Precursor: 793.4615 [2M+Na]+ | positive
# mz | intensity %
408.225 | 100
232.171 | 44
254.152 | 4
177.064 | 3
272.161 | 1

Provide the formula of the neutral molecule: C22H31N3O3
What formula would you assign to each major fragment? 408.225 C22H31N3NaO3+, 254.152 C15H21NNaO+, 232.171 C15H22NO+
Inferred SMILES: CCc1cccc(OCCN2CCCCC2c2nnc(C3CCOCC3)o2)c1
Instrument: Bruker timsTOF Pro 2
Collision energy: 60 eV
Collision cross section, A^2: 280.6
